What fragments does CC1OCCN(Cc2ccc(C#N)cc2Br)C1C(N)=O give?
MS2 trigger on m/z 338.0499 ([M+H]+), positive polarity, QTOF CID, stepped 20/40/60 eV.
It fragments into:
114.0348 6
115.0424 20
193.9608 100
293.0289 89
338.0505 18
CCS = 168.0
